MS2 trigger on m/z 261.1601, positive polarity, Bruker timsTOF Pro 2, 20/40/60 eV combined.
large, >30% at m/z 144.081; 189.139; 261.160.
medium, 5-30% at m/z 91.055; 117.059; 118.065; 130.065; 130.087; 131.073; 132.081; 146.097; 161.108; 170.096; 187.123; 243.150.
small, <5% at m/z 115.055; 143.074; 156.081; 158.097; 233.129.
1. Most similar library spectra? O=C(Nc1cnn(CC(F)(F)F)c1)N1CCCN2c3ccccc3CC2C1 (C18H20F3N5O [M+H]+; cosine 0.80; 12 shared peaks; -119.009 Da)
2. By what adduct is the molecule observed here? [M+H]+
3. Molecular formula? C15H20N2O2
4. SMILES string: CC(O)C(=O)N1CCCN2c3ccccc3CC2C1
5. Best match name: (2R)-1-{1H,2H,3H,4H,5H,11H,11aH-[1,4]diazepino[1,2-a]indol-2-yl}-2-hydroxypropan-1-one
